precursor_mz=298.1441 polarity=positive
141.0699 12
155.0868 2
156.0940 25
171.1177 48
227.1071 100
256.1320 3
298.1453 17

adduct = [M+H-H2O]+
candidate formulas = C10H23ClFN5O3 (+0.1 ppm), C18H21NO4 (+1.0 ppm), C10H26ClN5O2S (-6.9 ppm), C8H20ClF2N9 (-7.7 ppm); 35 CHNOPSFCl formulas within 10 ppm
formula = C18H21NO4
fragments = 227.1071 C15H15O2+; 171.1177 C13H15+; 156.0940 C12H12+
smiles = CC(C)(C)c1ccc(-c2ccc(C(=O)NCCC(=O)O)o2)cc1
instrument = Bruker timsTOF Pro 2
collision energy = 20/40/60 eV combined
ccs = 179.8
